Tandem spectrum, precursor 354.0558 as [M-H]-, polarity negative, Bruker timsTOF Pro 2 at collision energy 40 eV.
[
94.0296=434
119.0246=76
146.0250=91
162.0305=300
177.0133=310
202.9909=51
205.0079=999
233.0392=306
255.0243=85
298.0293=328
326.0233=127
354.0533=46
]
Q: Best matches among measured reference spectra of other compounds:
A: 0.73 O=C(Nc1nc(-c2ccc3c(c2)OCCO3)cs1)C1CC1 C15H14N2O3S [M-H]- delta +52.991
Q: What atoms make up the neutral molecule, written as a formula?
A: C17H13N3O4S
Q: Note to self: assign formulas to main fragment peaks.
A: 326.0233 C15H8N3O4S-, 298.0293 C14H8N3O3S-, 233.0392 C11H9N2O2S-, 205.0079 C9H5N2O2S-, 202.9909 C9H3N2O2S-, 177.0133 C8H5N2OS-, 119.0246 C6H3N2O-, 94.0296 C5H4NO-
Q: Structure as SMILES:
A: O=C(Nc1nc(-c2ccc3c(c2)OCCO3)cs1)c1ccc(=O)[nH]c1
